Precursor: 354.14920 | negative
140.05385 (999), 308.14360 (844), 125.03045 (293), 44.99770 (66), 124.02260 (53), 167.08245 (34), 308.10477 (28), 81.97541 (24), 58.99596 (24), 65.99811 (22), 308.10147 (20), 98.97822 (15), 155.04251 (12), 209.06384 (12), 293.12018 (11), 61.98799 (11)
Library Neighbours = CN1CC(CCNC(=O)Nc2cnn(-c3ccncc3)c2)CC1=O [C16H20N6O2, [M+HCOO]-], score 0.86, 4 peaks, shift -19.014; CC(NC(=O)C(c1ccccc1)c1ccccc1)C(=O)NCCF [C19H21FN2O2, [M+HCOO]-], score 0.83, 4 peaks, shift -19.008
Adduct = [M+HCOO]-
Candidate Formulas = C15H23N3O2S (-0.3 ppm), C13H17F2N7 (-1.1 ppm), C23H19N (-2.4 ppm), C12H21F2N3O4 (+3.2 ppm), C17H24ClNO2 (+4.7 ppm); 13 CHNOPSFCl formulas within 5 ppm
Formula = C15H23N3O2S
Fragments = 308.14360 C15H22N3O2S-; 167.08245 C8H11N2O2-; 140.05385 C7H10NS-; 125.03045 C6H7NS-; 124.02260 C6H6NS-
Neutral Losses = CH2O2 (formic acid from the adduct) to 308.14360
Smiles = CC(NC(=O)C1CCCC(=O)N1)c1nc(C(C)(C)C)cs1
Instrument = Orbitrap ID-X, MSn scans merged into one pseudo-MS2
Collision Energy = merged NCE 15/20/40/60
